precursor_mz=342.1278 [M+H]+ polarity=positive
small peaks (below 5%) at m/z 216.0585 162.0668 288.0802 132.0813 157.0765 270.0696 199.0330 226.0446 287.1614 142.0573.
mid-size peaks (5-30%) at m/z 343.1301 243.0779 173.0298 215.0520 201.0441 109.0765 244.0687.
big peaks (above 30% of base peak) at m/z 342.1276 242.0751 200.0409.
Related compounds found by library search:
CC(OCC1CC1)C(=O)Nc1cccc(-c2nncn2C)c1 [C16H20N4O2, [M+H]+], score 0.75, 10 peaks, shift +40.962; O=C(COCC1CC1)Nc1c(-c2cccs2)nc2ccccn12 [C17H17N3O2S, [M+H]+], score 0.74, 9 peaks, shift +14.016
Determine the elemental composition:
C18H19N3O2S
Exercise: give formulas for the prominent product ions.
242.0751 C13H12N3S+; 216.0585 C11H10N3S+; 200.0409 C11H8N2S+
Canonical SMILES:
CC(OCC1CC1)C(=O)Nc1ccc(-c2cn3ccsc3n2)cc1
So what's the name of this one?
2-(cyclopropylmethoxy)-N-(4-{imidazo[2,1-b][1,3]thiazol-6-yl}phenyl)propanamide
MS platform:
Bruker timsTOF Pro 2
CE:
20/40/60 eV combined
Collision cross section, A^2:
193.8
